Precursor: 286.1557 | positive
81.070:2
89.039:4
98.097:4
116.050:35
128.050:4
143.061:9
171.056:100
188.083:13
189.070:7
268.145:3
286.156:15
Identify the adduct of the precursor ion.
[M+H]+
Calc. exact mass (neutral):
285.1477
Candidate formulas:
C10H25Cl2N5 (-1.0 ppm), C16H19N3O2 (+2.4 ppm), C9H24FN5S2 (+9.5 ppm); 20 CHNOPSFCl formulas within 10 ppm
From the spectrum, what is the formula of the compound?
C16H19N3O2
Main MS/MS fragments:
188.083 C10H10N3O+; 171.056 C10H7N2O+; 143.061 C9H7N2+
Identify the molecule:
N-{[1-(hydroxymethyl)cyclobutyl]methyl}-2-phenyl-1H-imidazole-4-carboxamide
Can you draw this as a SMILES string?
O=C(NCC1(CO)CCC1)c1c[nH]c(-c2ccccc2)n1
Instrument:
Bruker timsTOF Pro 2
Collision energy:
stepped 20/40/60 eV
CCS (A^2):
174.9
